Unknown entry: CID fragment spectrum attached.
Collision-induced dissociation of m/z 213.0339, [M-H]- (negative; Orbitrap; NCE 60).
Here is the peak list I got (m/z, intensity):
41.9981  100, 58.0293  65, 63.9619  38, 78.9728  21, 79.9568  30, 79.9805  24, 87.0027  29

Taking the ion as [M-H]-, the neutral mass is 213.0339 + 1.0073 = 214.0412 Da.
Note: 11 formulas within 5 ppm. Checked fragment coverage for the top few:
C8H10N2O3S -0.2 ppm, 100%
C6H12F2N2S2 +0.8 ppm, 10%
C6H4F2N6O -1.3 ppm, 33%
C5H8F2N2O5 +4.9 ppm, 54%
Discriminating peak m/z 63.9619: C8H10N2O3S explains as O2S-; C5H8F2N2O5 has no candidate.
Consensus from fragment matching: C8H10N2O3S (-0.2 ppm error, RDBE 5).
Fragments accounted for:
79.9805 H2NO2S-, loss of C8H7NO
79.9568 O3S-, loss of C8H9N2
78.9728 HNO2S-, loss of C8H8NO
63.9619 O2S-, loss of C8H9N2O
58.0293 C2H4NO-, loss of C6H5NO2S
41.9981 CNO-, loss of C7H9NO2S; cyanate
Matched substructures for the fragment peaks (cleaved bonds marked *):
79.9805 *NS(*)(=O)=O
78.9728 *NS(*)(=O)=O
58.0293 *NC(C)=O
Compound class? Benzenoids > Benzene and substituted derivatives > Benzenesulfonamides
Here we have sulfacetamide, C8H10N2O3S, whose SMILES is CC(=O)NS(=O)(=O)c1ccc(N)cc1.
